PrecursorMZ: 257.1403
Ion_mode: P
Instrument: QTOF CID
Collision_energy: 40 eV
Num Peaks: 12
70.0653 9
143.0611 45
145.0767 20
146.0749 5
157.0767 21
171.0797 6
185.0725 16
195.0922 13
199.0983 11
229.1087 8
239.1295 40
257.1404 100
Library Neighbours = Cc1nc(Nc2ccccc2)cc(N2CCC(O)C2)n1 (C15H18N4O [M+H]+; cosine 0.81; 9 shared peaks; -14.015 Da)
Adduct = [M+H]+
Formula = C14H16N4O
Neutral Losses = H2O (water) to 239.1295
Diagnostic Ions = 70.0653 = pyrrolinium (proline/pyrrolidine immonium)
Rdbe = 9
Smiles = OC1CCN(c2cc(Nc3ccccc3)ncn2)C1
